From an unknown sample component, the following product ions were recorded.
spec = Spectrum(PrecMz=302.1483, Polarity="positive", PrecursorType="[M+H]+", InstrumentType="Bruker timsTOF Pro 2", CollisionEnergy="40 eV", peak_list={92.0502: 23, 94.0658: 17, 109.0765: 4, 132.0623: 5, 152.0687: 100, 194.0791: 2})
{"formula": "C14H18F3N3O", "smiles": "C1(C(F)(F)F)CCC(NCc2cccnc2)CN1C(C)=O"}
